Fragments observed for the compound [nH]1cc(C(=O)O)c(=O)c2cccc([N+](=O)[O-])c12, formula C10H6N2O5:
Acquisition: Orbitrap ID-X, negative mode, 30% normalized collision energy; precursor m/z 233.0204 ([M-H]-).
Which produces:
data = {189.0304: 100, 159.0326: 55, 233.0200: 12, 143.0378: 6, 131.0377: 4}
